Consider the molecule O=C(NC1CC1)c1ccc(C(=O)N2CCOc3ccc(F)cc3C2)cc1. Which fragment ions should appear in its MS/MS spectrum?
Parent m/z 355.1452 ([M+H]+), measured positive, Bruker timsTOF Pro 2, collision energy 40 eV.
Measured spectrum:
188.0709; 1000 C11H10NO2+
160.0761; 729 C10H10NO+
105.0339; 700 C7H5O+
104.0261; 286 C7H4O+
132.0211; 190 C8H4O2+
77.0392; 131
115.0547; 125 C9H7+
298.0876; 113 C17H13FNO3+
133.0654; 91 C9H9O+
145.0526; 89 C9H7NO+
132.0813; 88 C9H10N+
242.0977; 81 C15H13FNO+
231.1137; 67
117.0576; 47 C8H7N+
227.0748; 43 C14H10FNO+
143.0492; 41 C10H7O+
105.0704; 34 C8H9+
187.0872; 24
147.0677; 23 C9H9NO+
CCS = 189.1
